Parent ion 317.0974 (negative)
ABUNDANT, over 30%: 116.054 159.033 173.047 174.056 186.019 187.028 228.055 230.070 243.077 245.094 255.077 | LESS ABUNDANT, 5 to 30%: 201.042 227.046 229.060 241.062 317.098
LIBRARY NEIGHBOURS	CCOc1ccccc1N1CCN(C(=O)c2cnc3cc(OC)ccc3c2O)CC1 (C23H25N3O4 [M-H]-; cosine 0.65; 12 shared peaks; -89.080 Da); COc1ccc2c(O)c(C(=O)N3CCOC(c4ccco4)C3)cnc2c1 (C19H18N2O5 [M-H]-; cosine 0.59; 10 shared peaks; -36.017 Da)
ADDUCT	[M-H]-
FORMULA	C16H18N2O3S
SMILES	COc1ccc2c(O)c(C(=O)N3CCCSCC3)cnc2c1
NAME	7-methoxy-3-(1,4-thiazepane-4-carbonyl)quinolin-4-ol
INSTRUMENT	Bruker timsTOF Pro 2
COLLISION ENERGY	40 eV
CCS	175.4
